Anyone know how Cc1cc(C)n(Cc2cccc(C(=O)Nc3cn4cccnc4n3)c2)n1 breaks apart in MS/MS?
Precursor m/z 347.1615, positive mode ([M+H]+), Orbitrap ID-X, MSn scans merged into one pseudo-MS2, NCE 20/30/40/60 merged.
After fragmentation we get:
+++, >30% at m/z 251.0927 [C14H11N4O+].
++, 5-30% at m/z 89.0385 [C7H5+] 135.0439 147.0664 154.0650 [C11H8N+] 155.0602 169.0760 [C11H9N2+] 208.0743 [C12H8N4+] 213.1023 [C13H13N2O+] 231.1128 236.0693 [C13H8N4O+] 250.0849 [C14H10N4O+] 347.1615 [C19H19N6O+].
+, <5% at m/z 91.0542 [C7H7+] 168.0682 [C11H8N2+] 249.0771 [C14H9N4O+].
